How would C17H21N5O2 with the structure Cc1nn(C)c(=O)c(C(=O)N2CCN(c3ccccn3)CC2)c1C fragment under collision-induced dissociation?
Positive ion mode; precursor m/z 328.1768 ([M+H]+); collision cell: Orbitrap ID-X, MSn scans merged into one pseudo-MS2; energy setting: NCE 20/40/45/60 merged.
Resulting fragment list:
tall at m/z 183.0765,328.1769 [C17H22N5O2+].
medium at m/z 53.0386 [C4H5+],80.0494 [C5H6N+],108.0443 [C6H6NO+],121.0759 [C7H9N2+],136.0393 [C7H6NO2+],154.0497,164.0818 [C8H10N3O+],164.1182 [C9H14N3+],165.0660 [C8H9N2O2+],208.1082 [C10H14N3O2+].
